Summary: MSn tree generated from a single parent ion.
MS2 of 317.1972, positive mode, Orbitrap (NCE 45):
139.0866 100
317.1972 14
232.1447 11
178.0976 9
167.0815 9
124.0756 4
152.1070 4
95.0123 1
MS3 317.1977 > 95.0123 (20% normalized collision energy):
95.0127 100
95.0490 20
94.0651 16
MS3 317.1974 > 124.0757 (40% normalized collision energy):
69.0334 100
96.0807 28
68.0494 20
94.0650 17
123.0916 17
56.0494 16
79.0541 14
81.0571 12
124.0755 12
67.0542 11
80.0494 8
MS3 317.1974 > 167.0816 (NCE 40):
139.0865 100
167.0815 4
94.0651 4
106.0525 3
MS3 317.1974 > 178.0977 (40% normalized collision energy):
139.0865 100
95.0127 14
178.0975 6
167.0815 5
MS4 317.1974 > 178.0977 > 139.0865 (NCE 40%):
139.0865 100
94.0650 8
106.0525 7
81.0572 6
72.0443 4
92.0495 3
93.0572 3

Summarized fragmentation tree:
C17H25N4O2+ -(C10H15N3O)-> C7H10NO+
C17H25N4O2+ -(C9H14N2)-> C8H11N2O2+
C17H25N4O2+ -(C8H13NO)-> C9H12N3O+ -(C2HN)-> C7H11N2O+
Q: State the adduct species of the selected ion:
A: [M+H]+
Q: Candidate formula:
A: C17H24N4O2
Q: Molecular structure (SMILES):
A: C1CC(=O)N(C2CCN(C(=O)c3cc(N(C)C)ccn3)CC2)C1
